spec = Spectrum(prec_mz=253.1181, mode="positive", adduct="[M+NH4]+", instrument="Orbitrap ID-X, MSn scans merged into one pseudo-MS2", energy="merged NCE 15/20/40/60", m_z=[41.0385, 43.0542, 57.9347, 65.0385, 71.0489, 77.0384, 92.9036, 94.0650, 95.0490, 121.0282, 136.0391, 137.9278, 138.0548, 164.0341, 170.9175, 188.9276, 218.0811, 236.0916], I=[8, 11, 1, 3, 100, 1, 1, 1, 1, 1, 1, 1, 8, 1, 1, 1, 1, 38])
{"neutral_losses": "H3N (ammonia from the adduct) to 236.0916", "formula": "C12H13NO4", "smiles": "O=C(O)c1cccc(NC(=O)C2CCCO2)c1"}
